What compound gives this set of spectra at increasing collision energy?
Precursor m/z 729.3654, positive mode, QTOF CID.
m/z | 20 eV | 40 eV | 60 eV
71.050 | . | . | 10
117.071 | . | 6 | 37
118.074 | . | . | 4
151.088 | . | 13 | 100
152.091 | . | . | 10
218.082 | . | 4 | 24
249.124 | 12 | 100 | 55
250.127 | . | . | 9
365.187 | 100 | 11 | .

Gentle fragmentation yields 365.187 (C22H25N2O3+) as the main ion, while stronger fragmentation makes 151.088 (C8H11N2O+) the main ion.
Which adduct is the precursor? [2M+H]+
Which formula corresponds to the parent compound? C22H24N2O3
Suggested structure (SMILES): CN(C(=O)c1cccc(NC(=O)C2CCCO2)c1)C1CCc2ccccc21
